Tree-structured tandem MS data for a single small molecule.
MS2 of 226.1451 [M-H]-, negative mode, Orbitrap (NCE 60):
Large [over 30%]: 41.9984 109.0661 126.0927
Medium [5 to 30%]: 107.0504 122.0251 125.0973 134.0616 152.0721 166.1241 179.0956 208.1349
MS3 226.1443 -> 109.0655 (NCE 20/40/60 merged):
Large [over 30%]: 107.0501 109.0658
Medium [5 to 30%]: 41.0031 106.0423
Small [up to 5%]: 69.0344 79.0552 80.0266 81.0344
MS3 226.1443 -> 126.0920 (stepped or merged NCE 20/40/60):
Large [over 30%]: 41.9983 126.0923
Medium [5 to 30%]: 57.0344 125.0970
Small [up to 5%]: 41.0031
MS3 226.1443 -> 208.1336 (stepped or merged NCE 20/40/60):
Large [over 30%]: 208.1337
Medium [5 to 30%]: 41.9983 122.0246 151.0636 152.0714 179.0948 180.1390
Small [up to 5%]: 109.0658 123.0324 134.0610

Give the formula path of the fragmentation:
C12H20NO3- -(C5H11NO2)-> C7H9O-
C12H20NO3- -(C5H8O2)-> C7H12NO-
C12H20NO3- -(H2O)-> C12H18NO2-
Formula: C12H21NO3
Smiles: O=C(CC1(C(=O)O)CCCC1)NC(C)(C)C
